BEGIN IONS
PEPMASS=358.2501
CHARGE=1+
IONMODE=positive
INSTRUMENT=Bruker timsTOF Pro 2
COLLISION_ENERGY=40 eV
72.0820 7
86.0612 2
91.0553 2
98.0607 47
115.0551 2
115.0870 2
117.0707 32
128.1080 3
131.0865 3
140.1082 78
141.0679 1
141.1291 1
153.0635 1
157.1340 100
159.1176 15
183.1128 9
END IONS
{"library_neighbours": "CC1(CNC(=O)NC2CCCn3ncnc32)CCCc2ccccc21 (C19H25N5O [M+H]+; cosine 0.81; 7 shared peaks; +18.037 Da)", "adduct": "[M+H]+", "neutral_mass": "357.2416", "formula": "C21H31N3O2", "groups": "lactam, urea, benzene ring", "smiles": "CCCN1CC(CNC(=O)NCC2CCc3ccccc3CC2)CC1=O"}
